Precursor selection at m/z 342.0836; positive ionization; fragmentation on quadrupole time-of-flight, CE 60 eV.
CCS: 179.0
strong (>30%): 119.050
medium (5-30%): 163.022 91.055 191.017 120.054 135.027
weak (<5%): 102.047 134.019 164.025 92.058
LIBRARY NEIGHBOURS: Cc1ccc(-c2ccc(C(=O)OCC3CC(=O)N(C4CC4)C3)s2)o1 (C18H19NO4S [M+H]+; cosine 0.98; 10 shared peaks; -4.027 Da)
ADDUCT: [M+H]+
NEUTRAL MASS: 341.0756
FORMULA: C15H19NO4S2
PRECURSOR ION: C15H20NO4S2+
FRAGMENTS: 191.017 C10H7O2S+, 163.022 C9H7OS+, 135.027 C8H7S+
SMILES: Cc1ccc(-c2ccc(C(=O)NCC(C)(C)S(C)(=O)=O)s2)o1
